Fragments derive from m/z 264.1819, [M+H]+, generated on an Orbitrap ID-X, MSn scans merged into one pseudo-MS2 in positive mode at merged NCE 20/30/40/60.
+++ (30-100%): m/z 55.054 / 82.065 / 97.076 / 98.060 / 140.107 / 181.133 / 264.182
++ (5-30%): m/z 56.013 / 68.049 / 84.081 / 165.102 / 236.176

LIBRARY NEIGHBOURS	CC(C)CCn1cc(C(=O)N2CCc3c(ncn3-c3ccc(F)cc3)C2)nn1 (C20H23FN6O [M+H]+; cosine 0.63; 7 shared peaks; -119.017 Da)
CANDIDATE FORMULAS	C13H21N5O (+0.1 ppm), C13H29NS2 (+1.8 ppm), C10H22FN5O2 (-4.3 ppm)
FORMULA	C13H21N5O
FRAGMENTS	181.133 C10H17N2O+, 165.102 C9H13N2O+, 140.107 C8H14NO+, 98.060 C5H8NO+, 97.076 C5H9N2+, 82.065 C5H8N+, 56.013 C2H2NO+, 55.054 C4H7+
RDBE	6
SMILES	Cn1cc(CN2CCC(C(=O)N3CCCC3)C2)nn1
